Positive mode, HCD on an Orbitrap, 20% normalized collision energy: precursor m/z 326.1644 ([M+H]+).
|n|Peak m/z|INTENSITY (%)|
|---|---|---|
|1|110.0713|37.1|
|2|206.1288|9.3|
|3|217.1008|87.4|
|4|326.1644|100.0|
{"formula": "C14H23N5O2S", "fragments": "217.1008 C9H17N2O2S+; 110.0713 C5H8N3+", "groups": "tertiary amine, sulfonamide, piperidine", "smiles": "O=S(=O)(NC1CCCN(Cc2nnc3n2CCC3)C1)C1CC1"}
